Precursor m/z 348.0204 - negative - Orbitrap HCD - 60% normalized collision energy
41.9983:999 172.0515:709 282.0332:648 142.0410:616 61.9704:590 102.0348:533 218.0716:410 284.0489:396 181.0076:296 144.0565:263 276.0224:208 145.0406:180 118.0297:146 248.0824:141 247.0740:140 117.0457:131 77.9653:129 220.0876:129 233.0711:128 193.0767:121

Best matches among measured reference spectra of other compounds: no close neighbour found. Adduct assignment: [M-H]-. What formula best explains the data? C15H12ClN3O3S. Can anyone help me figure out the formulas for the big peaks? 284.0489 C14H10N3O2S-; 282.0332 C14H8N3O2S-; 218.0716 C14H8N3-; 172.0515 C9H6N3O-; 142.0410 C8H4N3-; 102.0348 C7H4N-; 61.9704 NOS-; 41.9983 CNO-. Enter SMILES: O=C(CCl)Nc1cccc(NC2=NS(=O)(=O)c3ccccc32)c1.
